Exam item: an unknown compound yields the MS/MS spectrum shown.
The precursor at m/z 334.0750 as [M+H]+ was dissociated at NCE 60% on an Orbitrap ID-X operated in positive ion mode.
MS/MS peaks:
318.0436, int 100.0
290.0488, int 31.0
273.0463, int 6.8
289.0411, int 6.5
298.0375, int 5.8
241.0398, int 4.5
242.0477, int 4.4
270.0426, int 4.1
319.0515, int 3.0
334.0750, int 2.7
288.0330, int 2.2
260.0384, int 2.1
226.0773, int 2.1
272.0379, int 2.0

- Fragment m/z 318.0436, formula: C15H10ClFN3O2+
- Neutral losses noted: CH3 (a methyl radical) to 319.0515
- Composition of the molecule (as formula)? C16H13ClFN3O2
- What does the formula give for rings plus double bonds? 11
- Class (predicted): Benzodiazines
- Contained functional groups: methoxy; aniline nitrogen; benzene ring; pyrimidine; aryl fluoride; aryl chloride
- 2D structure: COc1cc2ncnc(Nc3ccc(Cl)cc3F)c2cc1OC
